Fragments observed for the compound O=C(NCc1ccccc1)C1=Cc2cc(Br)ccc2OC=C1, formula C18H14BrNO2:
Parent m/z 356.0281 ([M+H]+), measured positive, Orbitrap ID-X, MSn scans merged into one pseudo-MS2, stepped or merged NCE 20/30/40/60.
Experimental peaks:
- dominant: 91.054 65.038
- intermediate: 142.041 356.028 248.955 114.046 88.031
- minor: 63.023 51.023 113.038 132.081 220.960 41.039
